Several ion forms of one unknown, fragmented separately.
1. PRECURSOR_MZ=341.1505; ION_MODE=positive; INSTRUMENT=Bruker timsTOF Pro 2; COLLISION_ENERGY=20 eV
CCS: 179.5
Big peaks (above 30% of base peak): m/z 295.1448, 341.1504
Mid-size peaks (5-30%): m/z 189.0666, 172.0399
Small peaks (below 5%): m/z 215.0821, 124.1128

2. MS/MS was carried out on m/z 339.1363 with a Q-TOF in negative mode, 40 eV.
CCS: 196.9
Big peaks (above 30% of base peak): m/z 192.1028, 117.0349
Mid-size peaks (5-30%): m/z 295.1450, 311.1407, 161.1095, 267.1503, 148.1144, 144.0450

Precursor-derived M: 340.1432 from 341.1505 as [M+H]+; 340.1436 from 339.1363 as [M-H]-.
{"formula": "C19H20N2O4", "fragments": "from the [M+H]+ precursor, 295.1448 C18H19N2O2+, 215.0821 C12H11N2O2+, 189.0666 C10H9N2O2+, 172.0399 C10H6NO2+", "smiles": "O=C(O)C1CC2CCCCC2N1C(=O)c1coc(-c2ccccc2)n1"}
